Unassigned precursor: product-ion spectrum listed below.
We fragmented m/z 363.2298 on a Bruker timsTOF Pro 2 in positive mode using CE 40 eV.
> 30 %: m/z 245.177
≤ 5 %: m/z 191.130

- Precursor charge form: [M+H]+
- Composition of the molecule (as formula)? C21H26N6
- Structure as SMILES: c1ccc2c(c1)ncn2CC1CCCN1c1cc(N2CCCCC2)ncn1
- Any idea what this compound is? 1-({1-[6-(piperidin-1-yl)pyrimidin-4-yl]pyrrolidin-2-yl}methyl)-1H-1,3-benzodiazole
